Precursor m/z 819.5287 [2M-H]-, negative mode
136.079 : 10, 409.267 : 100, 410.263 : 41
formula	C24H34N4O2
name	3-[(3-hydroxyphenyl)methyl]-3-methyl-1-{2-[methyl(1-methylpiperidin-4-yl)amino]-1-phenylethyl}urea
smiles	CN1CCC(N(C)CC(NC(=O)N(C)Cc2cccc(O)c2)c2ccccc2)CC1
instrument	Bruker timsTOF Pro 2
collision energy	stepped 20/40/60 eV
